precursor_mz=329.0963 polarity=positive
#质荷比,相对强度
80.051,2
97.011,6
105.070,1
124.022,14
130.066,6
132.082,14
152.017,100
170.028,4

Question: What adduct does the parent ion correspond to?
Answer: [M+H]+
Question: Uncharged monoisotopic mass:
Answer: 328.0882
Question: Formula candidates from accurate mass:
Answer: C15H10F2N6O (+1.9 ppm), C17H16N2O3S (+2.6 ppm), C12H22FO5PS (-5.9 ppm), C9H13ClN10O2 (-6.5 ppm); 79 CHNOPSFCl formulas within 10 ppm
Question: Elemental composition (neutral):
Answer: C17H16N2O3S
Question: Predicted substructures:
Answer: carboxylic acid, amide, benzene ring, thiazole
Question: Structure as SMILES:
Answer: O=C(O)C1Cc2ccccc2CN1C(=O)c1csc(C2CC2)n1
Question: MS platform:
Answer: Bruker timsTOF Pro 2
Question: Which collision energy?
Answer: 40 eV
Question: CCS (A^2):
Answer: 176.3
